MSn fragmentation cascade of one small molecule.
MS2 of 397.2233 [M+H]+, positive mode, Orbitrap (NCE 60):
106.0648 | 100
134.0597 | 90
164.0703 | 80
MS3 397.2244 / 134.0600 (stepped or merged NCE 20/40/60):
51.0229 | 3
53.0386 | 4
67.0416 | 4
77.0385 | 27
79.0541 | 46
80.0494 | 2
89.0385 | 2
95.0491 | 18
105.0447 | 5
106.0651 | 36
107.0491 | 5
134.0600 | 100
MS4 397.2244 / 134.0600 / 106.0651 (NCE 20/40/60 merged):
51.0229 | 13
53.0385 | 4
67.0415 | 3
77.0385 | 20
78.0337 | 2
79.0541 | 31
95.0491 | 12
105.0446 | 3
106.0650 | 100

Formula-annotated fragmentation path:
C22H29N4O3+, minus C14H21N3O2 gives C8H8NO+, minus CO gives C7H8N+
FORMULA	C22H28N4O3
SMILES	O=C(NCC(c1ccc2c(c1)OCO2)N1CCN(C)CC1)Nc1ccc(C)cc1
